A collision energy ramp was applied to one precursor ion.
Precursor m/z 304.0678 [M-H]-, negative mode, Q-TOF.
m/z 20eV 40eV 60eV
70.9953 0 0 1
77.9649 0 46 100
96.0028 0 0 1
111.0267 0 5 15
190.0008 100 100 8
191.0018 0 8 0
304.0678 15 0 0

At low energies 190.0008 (C6H8NO2S2-) dominates the spectrum; 77.9649 (NO2S-) does so at high energies.
fragments	190.0008 C6H8NO2S2-, 111.0267 C6H7S-, 77.9649 NO2S-
formula	C12H19NO4S2
smiles	Cc1cc(S(=O)(=O)NCC(C(=O)O)C(C)C)sc1C
